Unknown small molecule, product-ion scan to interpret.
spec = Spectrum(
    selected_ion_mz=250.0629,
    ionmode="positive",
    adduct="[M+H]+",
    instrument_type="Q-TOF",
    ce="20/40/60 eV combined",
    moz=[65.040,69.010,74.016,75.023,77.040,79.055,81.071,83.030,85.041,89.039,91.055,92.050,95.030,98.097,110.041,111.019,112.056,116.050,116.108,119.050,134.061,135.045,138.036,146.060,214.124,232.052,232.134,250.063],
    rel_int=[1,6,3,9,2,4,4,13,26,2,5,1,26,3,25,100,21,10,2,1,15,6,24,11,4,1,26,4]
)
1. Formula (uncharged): C11H8FN3O3
2. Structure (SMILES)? O=C(Nc1cccc(F)c1)C(=O)Nc1ccon1
